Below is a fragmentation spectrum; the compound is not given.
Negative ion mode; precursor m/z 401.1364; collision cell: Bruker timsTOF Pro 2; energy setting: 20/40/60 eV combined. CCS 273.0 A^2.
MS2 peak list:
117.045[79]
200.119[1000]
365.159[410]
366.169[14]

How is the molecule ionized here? [M+Cl]-
Best-fit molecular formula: C18H21F3N4O
SMILES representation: O=C(NC1CC(C(F)(F)F)C1)N1CCCCC1c1nc2ccccc2[nH]1
